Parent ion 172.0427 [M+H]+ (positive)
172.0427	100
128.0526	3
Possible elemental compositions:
C7H9NO2S (+0.1 ppm), C5H3F2N5 (-1.3 ppm)
Which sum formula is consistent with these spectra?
C7H9NO2S
Candidate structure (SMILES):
CC(C)c1ncsc1C(=O)O
Instrument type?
Orbitrap ID-X
Collision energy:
20% (normalized)
